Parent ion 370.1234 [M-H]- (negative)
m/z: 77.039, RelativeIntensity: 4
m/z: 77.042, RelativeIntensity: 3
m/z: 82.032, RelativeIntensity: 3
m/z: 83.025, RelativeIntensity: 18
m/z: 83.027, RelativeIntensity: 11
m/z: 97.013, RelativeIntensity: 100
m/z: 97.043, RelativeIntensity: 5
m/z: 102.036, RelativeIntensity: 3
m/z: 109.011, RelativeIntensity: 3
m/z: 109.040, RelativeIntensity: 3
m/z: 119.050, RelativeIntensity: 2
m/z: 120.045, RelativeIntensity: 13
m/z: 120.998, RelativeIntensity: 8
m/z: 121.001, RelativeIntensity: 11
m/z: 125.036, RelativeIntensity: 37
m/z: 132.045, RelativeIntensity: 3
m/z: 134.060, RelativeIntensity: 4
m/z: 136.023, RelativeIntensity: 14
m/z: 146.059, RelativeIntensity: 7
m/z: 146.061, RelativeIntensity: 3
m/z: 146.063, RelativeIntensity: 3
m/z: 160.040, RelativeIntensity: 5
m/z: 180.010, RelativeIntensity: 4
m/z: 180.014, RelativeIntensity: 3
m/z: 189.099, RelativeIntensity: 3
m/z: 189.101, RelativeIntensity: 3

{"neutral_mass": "371.1304", "formula": "C19H21N3O3S", "precursor_ion": "C19H20N3O3S-", "smiles": "Cc1ccc(C(=O)NCC(=O)N2CCN(C(=O)c3ccccc3)CC2)s1", "name": "N-[2-(4-benzoylpiperazin-1-yl)-2-oxoethyl]-5-methylthiophene-2-carboxamide", "instrument": "Bruker timsTOF Pro 2", "collision_energy": "60 eV", "ccs": "189.3"}
